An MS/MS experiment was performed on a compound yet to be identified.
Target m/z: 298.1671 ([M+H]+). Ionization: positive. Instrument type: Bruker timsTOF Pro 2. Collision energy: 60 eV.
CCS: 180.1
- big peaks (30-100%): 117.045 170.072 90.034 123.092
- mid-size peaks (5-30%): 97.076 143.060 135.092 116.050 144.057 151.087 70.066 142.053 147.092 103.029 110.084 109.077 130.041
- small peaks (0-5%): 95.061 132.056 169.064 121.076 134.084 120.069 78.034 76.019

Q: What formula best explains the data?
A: C16H19N5O
Q: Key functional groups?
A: methoxy; nitrile; pyridine; pyrrolidine; imidazole
Q: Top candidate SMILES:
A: COC1CC(c2nc(C)c(C)[nH]2)N(c2ccc(C#N)nc2)C1
